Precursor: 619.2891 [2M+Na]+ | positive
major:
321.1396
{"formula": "C15H20F2N2O2", "instrument": "Bruker timsTOF Pro 2", "collision_energy": "20 eV", "ccs": "253.9"}
